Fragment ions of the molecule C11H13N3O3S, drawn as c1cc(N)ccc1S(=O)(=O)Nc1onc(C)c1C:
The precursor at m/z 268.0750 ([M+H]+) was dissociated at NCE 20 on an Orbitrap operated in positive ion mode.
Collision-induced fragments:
TALL, above 30% of base peak: 113.0708 [C5H9N2O+]	156.0112 [C6H6NO2S+]. MEDIUM, 5-30%: 92.0494 [C6H6N+]	108.0443	268.0748 [C11H14N3O3S+]. SHORT, below 5%: 86.0599.
